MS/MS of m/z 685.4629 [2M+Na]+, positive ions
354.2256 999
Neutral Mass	331.2372
Formula	C18H29N5O
Fragments	354.2256 C18H29N5NaO+
Instrument	Bruker timsTOF Pro 2
Collision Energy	20/40/60 eV combined
Ccs	268.4
